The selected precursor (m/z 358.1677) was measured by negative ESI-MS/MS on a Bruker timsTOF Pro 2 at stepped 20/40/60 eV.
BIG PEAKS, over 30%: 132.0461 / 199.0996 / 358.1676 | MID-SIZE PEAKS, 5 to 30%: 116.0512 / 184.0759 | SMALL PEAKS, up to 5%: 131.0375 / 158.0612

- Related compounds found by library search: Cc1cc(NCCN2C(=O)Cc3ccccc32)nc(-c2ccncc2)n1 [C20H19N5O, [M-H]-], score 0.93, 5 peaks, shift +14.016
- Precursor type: [M-H]-
- Formulas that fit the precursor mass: C21H21N5O (+1.0 ppm), C11H30N5O4PS (-1.8 ppm), C12H30ClN5O3S (-2.3 ppm), C10H27Cl2N9O (+9.5 ppm), C11H24F3N7OS (+9.6 ppm); 52 CHNOPSFCl formulas within 10 ppm
- Based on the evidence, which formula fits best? C21H21N5O
- Candidate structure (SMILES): CCc1cc(NCCN2C(=O)Cc3ccccc32)nc(-c2ccncc2)n1
